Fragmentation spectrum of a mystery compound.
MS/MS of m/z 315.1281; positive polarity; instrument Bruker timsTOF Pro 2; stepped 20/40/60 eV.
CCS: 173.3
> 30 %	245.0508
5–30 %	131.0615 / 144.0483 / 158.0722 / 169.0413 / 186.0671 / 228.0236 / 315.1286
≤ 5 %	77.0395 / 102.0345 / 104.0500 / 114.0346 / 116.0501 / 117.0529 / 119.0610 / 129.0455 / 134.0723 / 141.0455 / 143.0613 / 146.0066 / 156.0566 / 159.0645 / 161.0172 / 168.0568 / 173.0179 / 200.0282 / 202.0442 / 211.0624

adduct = [M+H]+
precursor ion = C16H19N4OS+
fragments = 245.0508 C11H9N4OS+; 228.0236 C11H6N3OS+
formula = C16H18N4OS
rdbe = 10
smiles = CC(C)C(C)Sc1nc2c(cnn2-c2ccccc2)c(=O)[nH]1
